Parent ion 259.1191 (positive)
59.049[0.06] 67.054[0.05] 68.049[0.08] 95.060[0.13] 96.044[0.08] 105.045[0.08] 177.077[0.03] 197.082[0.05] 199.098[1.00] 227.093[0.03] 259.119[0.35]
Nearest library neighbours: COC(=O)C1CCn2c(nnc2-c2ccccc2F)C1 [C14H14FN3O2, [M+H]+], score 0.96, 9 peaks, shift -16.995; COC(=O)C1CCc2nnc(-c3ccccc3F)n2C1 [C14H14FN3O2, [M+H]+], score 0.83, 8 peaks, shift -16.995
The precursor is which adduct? [M+H]+
Candidate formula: C13H14N4O2
Annotate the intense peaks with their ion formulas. 199.098 C11H11N4+, 105.045 C6H5N2+, 59.049 C3H7O+
Which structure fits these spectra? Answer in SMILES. COC(=O)C1CCn2c(nnc2-c2cccnc2)C1
MS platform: Orbitrap ID-X
CE: NCE 45%
